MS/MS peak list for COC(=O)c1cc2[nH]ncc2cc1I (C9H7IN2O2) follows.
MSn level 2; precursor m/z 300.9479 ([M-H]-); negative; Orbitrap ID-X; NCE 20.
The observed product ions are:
> 30 %: [300.9459 [C9H6IN2O2-]]
5–30 %: [126.9041 [I-]	173.0343 [C9H5N2O2-]]
